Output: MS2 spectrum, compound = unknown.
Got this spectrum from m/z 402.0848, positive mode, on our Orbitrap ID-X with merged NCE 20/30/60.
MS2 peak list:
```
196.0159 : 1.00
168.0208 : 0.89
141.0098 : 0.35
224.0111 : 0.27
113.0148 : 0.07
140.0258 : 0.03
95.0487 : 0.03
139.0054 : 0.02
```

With [M+H]+ as the ion type, we get M = 402.0848 - 1.0073 = 401.0775.
Elemental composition C19H16ClN3O5 (-0.8 ppm, RDBE 13), picked from 99 formulas within 5 ppm.
Sub-formulas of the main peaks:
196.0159 C9H7ClNO2+, loss of C10H10N2O3
168.0208 C8H7ClNO+, loss of C11H10N2O4
141.0098 C7H6ClO+, loss of C12H11N3O4
113.0148 C6H6Cl+, loss of C13H11N3O5
Fragment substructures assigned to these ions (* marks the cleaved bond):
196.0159 *CN1C(=O)COc2ccc(Cl)cc21
141.0098 *COc1ccc(Cl)cc1*
113.0148 *c1ccc(Cl)cc1*
Compound: COc1ccc(-c2noc(CN3C(=O)COc4ccc(Cl)cc43)n2)c(OC)c1; Formula: C19H16ClN3O5
